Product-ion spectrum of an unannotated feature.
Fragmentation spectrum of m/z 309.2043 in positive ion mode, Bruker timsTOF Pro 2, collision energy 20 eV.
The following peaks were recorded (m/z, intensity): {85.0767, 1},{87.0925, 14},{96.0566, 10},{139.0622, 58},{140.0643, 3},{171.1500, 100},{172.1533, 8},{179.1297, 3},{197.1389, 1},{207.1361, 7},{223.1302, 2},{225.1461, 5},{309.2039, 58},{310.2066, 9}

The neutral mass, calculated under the [M+H]+ assumption, is 309.2043 - 1.0073 = 308.1970 Da.
Candidate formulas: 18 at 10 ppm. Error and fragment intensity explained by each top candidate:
C11H25FN6O3 -0.6 ppm, 87%
C12H29N4O3P -2.3 ppm, 63%
C13H29ClN4O2 -2.9 ppm, 58%
C14H24N6O2 +3.1 ppm, 91%
C14H32N2OS2 +4.6 ppm, 82%
Fragment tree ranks C14H24N6O2 first (+3.1 ppm, RDBE 6).
Peak-by-peak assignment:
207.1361 C9H15N6+, loss of C5H10O2
171.1500 C9H19N2O+, loss of C5H6N4O
139.0622 C5H7N4O+, loss of C9H18N2O
96.0566 C4H6N3+, loss of C10H19N3O2
87.0925 C4H11N2+, loss of C10H14N4O2
Fragment-to-structure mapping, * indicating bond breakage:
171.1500 *N1CCN(C(=O)C(C)(C)C)CC1
139.0622 *C(=O)NCc1ncn(C)n1
96.0566 *Cc1ncn(C)n1
87.0925 *N1CCN(*)CC1
The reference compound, Cn1cnc(CNC(=O)N2CCN(C(=O)C(C)(C)C)CC2)n1, has the formula C14H24N6O2.
